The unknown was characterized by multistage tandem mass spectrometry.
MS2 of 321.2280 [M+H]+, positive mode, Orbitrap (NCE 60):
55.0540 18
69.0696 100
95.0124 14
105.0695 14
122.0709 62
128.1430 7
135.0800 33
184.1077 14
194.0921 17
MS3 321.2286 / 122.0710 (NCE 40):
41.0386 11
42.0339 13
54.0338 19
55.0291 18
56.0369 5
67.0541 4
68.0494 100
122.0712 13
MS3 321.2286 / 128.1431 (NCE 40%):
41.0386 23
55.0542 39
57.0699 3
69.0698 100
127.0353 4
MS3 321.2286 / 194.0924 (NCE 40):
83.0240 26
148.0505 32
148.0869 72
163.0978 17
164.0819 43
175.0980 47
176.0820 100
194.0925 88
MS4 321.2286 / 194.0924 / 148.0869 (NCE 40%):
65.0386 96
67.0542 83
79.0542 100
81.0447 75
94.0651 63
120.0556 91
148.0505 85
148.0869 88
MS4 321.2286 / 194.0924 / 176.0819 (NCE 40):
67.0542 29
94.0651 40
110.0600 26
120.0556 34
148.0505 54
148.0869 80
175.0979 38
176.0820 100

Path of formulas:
C17H29N4O2+, minus C11H21NO2 gives C6H8N3+
C17H29N4O2+, minus C9H11N3O2 gives C8H18N+
C17H29N4O2+, minus C8H17N gives C9H12N3O2+, minus CH2O2 gives C8H10N3+
C17H29N4O2+, minus C8H17N gives C9H12N3O2+, minus H2O gives C9H10N3O+
{"formula": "C17H28N4O2", "smiles": "O=C(Cc1nc(C2CCOCC2)n[nH]1)NCCCC1CCCC1"}
